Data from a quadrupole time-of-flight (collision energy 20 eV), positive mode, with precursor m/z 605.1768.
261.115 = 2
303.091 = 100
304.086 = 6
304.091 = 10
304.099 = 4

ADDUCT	[2M+H]+
NEUTRAL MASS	302.0837
FORMULA	C14H14N4O2S
